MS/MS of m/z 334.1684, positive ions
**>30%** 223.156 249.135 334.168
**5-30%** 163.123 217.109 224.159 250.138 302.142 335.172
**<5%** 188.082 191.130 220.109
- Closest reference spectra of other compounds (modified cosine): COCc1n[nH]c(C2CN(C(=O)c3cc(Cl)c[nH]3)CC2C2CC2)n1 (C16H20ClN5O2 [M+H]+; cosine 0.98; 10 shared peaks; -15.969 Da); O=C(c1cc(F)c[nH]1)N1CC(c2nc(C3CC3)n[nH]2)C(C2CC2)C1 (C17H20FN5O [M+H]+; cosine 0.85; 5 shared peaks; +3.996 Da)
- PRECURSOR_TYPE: [M+H]+
- Which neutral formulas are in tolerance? C18H24ClN3O (+1.0 ppm), C8H22ClF2N9O (+2.2 ppm), C16H20FN5O2 (+3.1 ppm), C11H21ClFN9 (+5.6 ppm); 35 CHNOPSFCl formulas within 10 ppm
- Formula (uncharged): C16H20FN5O2
- Parent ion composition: C16H21FN5O2+
- Determine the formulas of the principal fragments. 302.142 C15H17FN5O+, 249.135 C12H17N4O2+, 217.109 C11H13N4O+, 163.123 C10H15N2+
- Proposed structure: C1(C2CN(C(=O)c3cc(F)c[nH]3)CC2c2nc(COC)n[nH]2)CC1
- Instrument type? Bruker timsTOF Pro 2
- Energy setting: 20 eV
- CCS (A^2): 179.6
